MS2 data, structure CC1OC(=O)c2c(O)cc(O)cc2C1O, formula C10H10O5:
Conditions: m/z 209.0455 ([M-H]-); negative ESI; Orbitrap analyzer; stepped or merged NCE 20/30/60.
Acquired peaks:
above 30% of base peak at m/z 95.0137, 165.0190 [C8H5O4-], 209.0451 [C10H9O5-].
5-30% at m/z 93.0344 [C6H5O-], 97.0293, 121.0294 [C7H5O2-], 137.0244 [C7H5O3-].
below 5% at m/z 41.0031 [C2HO-], 65.0394 [C5H5-], 67.0186 [C4H3O-], 109.0294 [C6H5O2-].
